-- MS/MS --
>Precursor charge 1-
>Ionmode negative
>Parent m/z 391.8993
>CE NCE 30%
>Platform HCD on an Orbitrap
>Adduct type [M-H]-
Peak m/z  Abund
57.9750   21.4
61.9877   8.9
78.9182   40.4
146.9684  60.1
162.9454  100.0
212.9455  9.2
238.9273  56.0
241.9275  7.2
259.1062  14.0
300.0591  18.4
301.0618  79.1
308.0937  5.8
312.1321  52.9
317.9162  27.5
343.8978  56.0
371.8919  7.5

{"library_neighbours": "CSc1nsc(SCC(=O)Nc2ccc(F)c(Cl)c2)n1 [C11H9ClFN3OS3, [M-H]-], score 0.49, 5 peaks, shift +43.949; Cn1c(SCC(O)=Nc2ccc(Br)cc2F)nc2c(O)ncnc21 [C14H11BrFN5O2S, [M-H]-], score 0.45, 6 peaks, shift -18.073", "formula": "C11H9BrFN3OS3", "precursor_ion": "C11H8BrFN3OS3-", "fragments": "371.8919 C11H7BrN3OS3-; 317.9162 C9H6BrFN3S2-; 162.9454 C3H3N2S3-; 78.9182 Br-; 57.9750 CNS-", "groups": "amide; thioether; benzene ring; aryl fluoride; aryl bromide", "smiles": "c1cc(NC(=O)CSc2nc(SC)ns2)c(F)cc1Br"}
